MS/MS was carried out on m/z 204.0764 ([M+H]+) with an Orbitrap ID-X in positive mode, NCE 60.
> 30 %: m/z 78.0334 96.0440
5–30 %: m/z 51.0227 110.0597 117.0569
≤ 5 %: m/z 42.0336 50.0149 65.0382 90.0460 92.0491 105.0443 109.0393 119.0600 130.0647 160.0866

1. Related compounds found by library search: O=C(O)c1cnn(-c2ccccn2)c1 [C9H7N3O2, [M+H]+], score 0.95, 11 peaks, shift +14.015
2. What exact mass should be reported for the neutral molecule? 203.0695
3. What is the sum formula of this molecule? C10H9N3O2
4. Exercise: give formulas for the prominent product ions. 109.0393 C5H5N2O+, 78.0334 C5H4N+
5. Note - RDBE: 8
6. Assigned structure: Cc1c(C(=O)O)cnn1-c1ccccn1
